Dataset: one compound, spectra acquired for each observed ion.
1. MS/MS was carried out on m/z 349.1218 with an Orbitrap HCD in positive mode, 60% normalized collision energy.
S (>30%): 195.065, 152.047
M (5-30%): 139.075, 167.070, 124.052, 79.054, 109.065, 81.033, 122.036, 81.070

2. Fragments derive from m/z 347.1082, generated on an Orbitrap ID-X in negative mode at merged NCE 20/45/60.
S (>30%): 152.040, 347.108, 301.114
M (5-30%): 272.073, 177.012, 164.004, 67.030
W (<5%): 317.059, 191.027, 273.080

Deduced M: 348.1145 from 349.1218 as [M+H]+, 348.1155 from 347.1082 as [M-H]-.
{"formula": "C17H20N2O4S", "fragments": "from the [M+H]+ precursor, 195.065 C10H11O4+, 167.070 C9H11O3+, 152.047 C8H8O3+, 139.075 C8H11O2+, 124.052 C7H8O2+", "smiles": "COc1cc(C(=O)Nc2nc3c(s2)CCCC3)cc(OC)c1OC"}
